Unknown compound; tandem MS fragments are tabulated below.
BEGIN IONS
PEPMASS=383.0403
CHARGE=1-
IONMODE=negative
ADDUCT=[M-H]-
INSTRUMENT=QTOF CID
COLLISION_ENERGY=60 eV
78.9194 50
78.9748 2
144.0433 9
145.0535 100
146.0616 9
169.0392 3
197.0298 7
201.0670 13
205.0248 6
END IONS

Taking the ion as [M-H]-, the neutral mass is 383.0403 + 1.0073 = 384.0476 Da.
The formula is C19H17BrN2O2 (+0.6 ppm, RDBE 12).
The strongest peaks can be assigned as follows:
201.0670 C11H9N2O2-, loss of C8H7Br
169.0392 C10H5N2O-, loss of C9H11BrO
146.0616 C9H8NO-, loss of C10H8BrNO
145.0535 C9H7NO-, loss of C10H9BrNO
78.9194 Br-, loss of C19H16N2O2; bromide
Here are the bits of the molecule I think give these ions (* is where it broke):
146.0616 *c1ccc2c(c1)CCC(=O)N2
145.0535 *c1ccc2c(c1)CCC(=O)N2
Spectrum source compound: c1(C(=O)N2CCc3c(Br)cccc3C2)ccc2c(c1)CCC(=O)N2, C19H17BrN2O2.
